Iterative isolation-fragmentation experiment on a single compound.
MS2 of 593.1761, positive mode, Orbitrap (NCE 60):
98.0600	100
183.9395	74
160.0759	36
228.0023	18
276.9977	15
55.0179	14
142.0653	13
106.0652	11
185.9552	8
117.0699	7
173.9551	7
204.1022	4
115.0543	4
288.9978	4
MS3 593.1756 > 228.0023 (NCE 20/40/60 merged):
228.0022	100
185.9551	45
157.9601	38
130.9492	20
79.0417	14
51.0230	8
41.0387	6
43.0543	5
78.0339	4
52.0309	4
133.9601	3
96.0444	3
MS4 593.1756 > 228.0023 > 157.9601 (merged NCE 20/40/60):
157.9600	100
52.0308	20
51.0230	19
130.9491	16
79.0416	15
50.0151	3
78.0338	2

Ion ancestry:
C30H34BrN4O4+ -(C21H23N3O3)-> C9H11BrNO+ -(C4H6O)-> C5H5BrN+
Question: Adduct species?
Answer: [M]+
Question: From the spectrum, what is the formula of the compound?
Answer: C30H34BrN4O4+
Question: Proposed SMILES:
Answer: CCC[n+]1cc(Br)cc(C(=O)N(CCC(=O)NCCOC(=O)N2CCc3ccccc3C2)c2ccccc2)c1
